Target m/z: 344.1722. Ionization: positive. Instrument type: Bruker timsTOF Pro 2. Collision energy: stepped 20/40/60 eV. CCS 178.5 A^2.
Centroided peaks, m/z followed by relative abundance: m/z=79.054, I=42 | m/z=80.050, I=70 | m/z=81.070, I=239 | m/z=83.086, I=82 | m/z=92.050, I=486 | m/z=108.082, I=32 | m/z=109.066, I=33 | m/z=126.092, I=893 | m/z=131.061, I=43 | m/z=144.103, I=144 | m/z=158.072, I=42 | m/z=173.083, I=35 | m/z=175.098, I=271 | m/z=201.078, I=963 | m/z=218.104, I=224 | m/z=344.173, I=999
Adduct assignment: [M+H]+. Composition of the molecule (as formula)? C17H21N5O3. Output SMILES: c1(Cn2cc(NC(=O)NC3CCC(C(=O)O)CC3)cn2)cccnc1. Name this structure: 4-[({1-[(pyridin-3-yl)methyl]-1H-pyrazol-4-yl}carbamoyl)amino]cyclohexane-1-carboxylic acid.
